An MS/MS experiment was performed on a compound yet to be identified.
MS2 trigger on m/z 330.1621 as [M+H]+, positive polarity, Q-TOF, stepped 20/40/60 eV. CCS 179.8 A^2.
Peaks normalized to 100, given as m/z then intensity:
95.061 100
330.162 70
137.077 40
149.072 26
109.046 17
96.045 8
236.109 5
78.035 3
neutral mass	329.1540
precursor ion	C18H21FN3O2+
fragments	236.109 C13H15FNO2+; 137.077 C9H10F+; 109.046 C7H6F+
diagnostic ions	109.046 = fluorobenzyl
formula	C18H20FN3O2
rdbe	10
groups	amide; benzene ring; pyridine; aryl fluoride
smiles	CC(C)(C(=O)NCCC(=O)Nc1ccncc1)c1ccc(F)cc1
